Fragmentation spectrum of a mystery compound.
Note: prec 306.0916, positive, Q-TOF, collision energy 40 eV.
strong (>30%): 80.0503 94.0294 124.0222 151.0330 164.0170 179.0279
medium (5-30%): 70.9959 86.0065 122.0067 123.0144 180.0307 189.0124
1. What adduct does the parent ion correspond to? [M+H]+
2. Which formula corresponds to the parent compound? C14H15N3O3S
3. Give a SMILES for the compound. c1occc1-c1nc(Cn2nc(C(C)(C)C)oc2=O)cs1
